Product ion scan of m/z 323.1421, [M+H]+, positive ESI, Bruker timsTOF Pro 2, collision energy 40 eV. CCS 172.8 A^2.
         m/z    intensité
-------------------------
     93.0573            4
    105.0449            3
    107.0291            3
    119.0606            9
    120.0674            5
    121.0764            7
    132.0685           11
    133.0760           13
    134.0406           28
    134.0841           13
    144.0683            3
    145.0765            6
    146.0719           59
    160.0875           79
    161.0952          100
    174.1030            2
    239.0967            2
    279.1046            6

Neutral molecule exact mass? 322.1342. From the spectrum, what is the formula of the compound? C17H15FN6. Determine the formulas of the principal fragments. 279.1046 C16H12FN4+, 134.0406 C8H5FN+, 133.0760 C8H9N2+, 107.0291 C7H4F+. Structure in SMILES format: Cc1ccc(NCc2cc(C#N)ccc2F)cc1-n1nnnc1C.
